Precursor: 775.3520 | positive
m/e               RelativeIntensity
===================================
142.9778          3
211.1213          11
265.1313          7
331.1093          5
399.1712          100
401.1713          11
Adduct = [2M+Na]+
Neutral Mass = 376.1821
Formula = C20H28N2O3S
Groups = amide; sulfone; benzene ring; indole
Smiles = CC(C)Cn1ccc2cc(NC(=O)CCS(=O)(=O)C3CCCC3)ccc21
Instrument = Bruker timsTOF Pro 2
Collision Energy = 60 eV
Ccs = 287.3
